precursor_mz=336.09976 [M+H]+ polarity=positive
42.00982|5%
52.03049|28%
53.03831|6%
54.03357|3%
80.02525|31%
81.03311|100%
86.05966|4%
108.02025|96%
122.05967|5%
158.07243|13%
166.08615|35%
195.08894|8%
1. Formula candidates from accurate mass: C17H18ClNO4 (+0.1 ppm), C9H20Cl2FN5O3 (-0.7 ppm), C11H13N9O2S (+3.6 ppm), C10H15ClFN7O3 (+4.7 ppm); 36 CHNOPSFCl formulas within 5 ppm
2. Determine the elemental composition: C17H18ClNO4
3. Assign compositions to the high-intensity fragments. 195.08894 C10H13NO3+; 166.08615 C9H12NO2+; 81.03311 C5H5O+; 53.03831 C4H5+; 52.03049 C4H4+
4. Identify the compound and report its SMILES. Cc1cc(OCc2ccc(C(=O)N3CCOCC3)o2)ccc1Cl
5. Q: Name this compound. 4-chloro-3-methylphenyl [5-(4-morpholinylcarbonyl)-2-furyl]methyl ether
6. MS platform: Orbitrap ID-X
7. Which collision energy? NCE 60
